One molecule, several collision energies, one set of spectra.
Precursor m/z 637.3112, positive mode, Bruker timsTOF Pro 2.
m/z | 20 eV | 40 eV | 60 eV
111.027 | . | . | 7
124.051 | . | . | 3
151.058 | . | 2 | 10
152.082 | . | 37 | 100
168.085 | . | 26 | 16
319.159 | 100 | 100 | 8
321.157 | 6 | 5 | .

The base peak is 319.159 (C16H23N4OS+) when the collision energy is low and 152.082 (C7H10N3O+) when it is high.
Question: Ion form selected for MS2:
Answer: [2M+H]+
Question: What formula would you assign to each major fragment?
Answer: 319.159 C16H23N4OS+; 168.085 C9H14NS+; 152.082 C7H10N3O+; 151.058 C9H11S+
Question: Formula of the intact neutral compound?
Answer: C16H22N4OS
Question: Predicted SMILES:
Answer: CCc1nn(C)cc1NC(=O)N1CCc2sccc2C1CC
